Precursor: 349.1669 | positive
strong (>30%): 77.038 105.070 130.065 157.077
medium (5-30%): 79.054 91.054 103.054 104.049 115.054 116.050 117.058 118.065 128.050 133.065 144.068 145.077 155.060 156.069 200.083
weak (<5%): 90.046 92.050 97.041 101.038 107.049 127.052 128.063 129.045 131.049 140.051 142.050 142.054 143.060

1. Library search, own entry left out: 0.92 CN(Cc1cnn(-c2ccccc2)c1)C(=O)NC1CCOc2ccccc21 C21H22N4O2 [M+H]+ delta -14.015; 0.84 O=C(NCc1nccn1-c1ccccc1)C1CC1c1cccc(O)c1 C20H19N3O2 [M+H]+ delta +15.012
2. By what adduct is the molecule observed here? [M+H]+
3. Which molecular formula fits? C20H20N4O2
4. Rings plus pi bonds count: 13
5. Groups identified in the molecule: urea; benzene ring; pyrazole
6. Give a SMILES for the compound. O=C(NCc1cnn(-c2ccccc2)c1)NC1CCOc2ccccc21
7. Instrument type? Bruker timsTOF Pro 2
8. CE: 60 eV
9. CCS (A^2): 190.6
